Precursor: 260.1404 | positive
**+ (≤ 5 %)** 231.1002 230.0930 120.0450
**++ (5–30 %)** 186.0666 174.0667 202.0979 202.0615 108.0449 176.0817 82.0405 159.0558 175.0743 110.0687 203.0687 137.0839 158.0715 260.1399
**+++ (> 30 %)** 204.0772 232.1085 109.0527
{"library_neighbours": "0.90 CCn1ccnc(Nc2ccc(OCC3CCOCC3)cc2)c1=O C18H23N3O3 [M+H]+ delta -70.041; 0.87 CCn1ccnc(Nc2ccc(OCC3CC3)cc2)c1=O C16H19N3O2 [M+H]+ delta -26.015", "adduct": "[M+H]+", "candidate_formulas": "C11H18FN3O3 (-0.4 ppm), C9H20F3N3S (+0.5 ppm), C14H17N3O2 (+4.0 ppm), C11H21ClF3N (+6.4 ppm), C7H14FN9O (+10.0 ppm); 14 CHNOPSFCl formulas within 10 ppm", "formula": "C14H17N3O2", "precursor_ion": "C14H18N3O2+", "smiles": "CCOc1ccc(Nc2nccn(CC)c2=O)cc1", "instrument": "Bruker timsTOF Pro 2", "collision_energy": "40 eV"}
